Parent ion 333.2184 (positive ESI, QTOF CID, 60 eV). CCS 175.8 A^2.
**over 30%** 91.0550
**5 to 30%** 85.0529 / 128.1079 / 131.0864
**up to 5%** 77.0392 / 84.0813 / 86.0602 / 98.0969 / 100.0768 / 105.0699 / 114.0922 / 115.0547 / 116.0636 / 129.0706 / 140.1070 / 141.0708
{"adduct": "[M+H]+", "fragments": "131.0864 C10H11+, 128.1079 C7H14NO+, 116.0636 C9H8+, 91.0550 C7H7+, 85.0529 C4H7NO+", "diagnostic_ions": "91.0550 = benzyl/tropylium", "formula": "C19H28N2O3", "smiles": "CC(O)(CCc1ccccc1)C(=O)NCC1CN(C2CC2)CCO1", "name": "N-[(4-cyclopropylmorpholin-2-yl)methyl]-2-hydroxy-2-methyl-4-phenylbutanamide"}
